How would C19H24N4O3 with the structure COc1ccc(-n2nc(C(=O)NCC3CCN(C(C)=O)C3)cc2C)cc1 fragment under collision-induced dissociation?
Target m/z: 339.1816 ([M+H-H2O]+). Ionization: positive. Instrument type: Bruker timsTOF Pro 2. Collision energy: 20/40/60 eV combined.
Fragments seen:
HIGH (30-100%): 339.1826 [C19H23N4O2+]
MID (5-30%): 82.0290 [C4H4NO+]; 130.0652; 200.0823 [C11H10N3O+]; 256.1448 [C15H18N3O+]; 283.1190 [C15H15N4O2+]
LOW (0-5%): 77.0389 [C6H5+]; 110.0240; 145.0761 [C9H9N2+]; 157.0763 [C10H9N2+]; 174.1027 [C10H12N3+]; 175.0894; 184.0874 [C11H10N3+]; 186.1031 [C11H12N3+]; 227.1302; 240.1133 [C14H14N3O+]; 323.1501 [C18H19N4O2+]
Collision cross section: 187.5
